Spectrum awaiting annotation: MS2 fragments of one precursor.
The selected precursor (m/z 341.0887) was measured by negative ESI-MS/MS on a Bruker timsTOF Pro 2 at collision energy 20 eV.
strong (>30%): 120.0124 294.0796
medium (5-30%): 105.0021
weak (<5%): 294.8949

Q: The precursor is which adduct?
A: [M-H]-
Q: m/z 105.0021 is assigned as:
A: C3H5O2S-
Q: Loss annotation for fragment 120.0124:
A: C11H9F2N3
Q: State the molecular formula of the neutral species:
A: C14H16F2N4O2S
Q: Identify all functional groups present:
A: sulfonamide, benzene ring, aryl fluoride
Q: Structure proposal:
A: C1CC1S(=O)(=O)NCc1cn(C(C)c2ccc(F)cc2F)nn1
